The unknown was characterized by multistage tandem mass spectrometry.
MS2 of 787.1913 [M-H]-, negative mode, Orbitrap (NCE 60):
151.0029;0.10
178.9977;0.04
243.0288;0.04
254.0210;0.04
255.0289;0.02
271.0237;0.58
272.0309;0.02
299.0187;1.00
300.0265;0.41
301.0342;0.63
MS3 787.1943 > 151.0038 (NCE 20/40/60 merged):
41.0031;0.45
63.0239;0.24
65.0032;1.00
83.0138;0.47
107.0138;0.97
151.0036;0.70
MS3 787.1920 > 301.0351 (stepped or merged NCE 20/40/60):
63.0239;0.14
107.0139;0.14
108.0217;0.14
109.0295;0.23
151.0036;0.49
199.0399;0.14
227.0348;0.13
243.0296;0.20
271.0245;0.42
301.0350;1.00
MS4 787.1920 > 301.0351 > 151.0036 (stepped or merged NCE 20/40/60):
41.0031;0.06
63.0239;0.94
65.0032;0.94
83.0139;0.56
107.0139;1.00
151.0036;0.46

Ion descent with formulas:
C33H39O22- -(C18H30O15)-> C15H9O7-
{"formula": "C33H40O22", "class": "Phenylpropanoids and polyketides / Flavonoids", "np_class": "Shikimates and Phenylpropanoids / Flavonoids / Flavonols", "name": "Quercetin 3-O-beta-D-glucose-7-O-beta-D-gentiobioside", "smiles": "C1(O)C(O)C(COC2OC(CO)C(O)C(O)C2O)OC(Oc2cc(O)c3c(=O)c(OC4OC(CO)C(O)C(O)C4O)c(-c4ccc(O)c(O)c4)oc3c2)C1O"}
